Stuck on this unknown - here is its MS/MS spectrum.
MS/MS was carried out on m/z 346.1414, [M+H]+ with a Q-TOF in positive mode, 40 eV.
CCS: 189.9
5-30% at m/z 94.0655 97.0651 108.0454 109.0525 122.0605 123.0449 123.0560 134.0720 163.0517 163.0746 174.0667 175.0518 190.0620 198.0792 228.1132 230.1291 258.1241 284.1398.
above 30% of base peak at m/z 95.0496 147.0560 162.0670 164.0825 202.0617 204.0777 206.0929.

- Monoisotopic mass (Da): 345.1325
- PRECURSOR_FORMULA: C17H20N3O5+
- Annotate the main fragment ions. 258.1241 C14H16N3O2+; 206.0929 C10H12N3O2+; 204.0777 C10H10N3O2+; 202.0617 C10H8N3O2+; 164.0825 C8H10N3O+; 162.0670 C8H8N3O+; 147.0560 C8H7N2O+; 95.0496 C6H7O+
- m/z 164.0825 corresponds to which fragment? C8H10N3O+
- Neutral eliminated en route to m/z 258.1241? C3H4O3
- Which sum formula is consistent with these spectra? C17H19N3O5
- Rings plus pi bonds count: 10
- What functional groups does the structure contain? carboxylic acid, amide, benzene ring
- Connectivity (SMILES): n1c(COc2ccc(NC(=O)C3(C(=O)O)CC3(C)C)cc2)noc1C
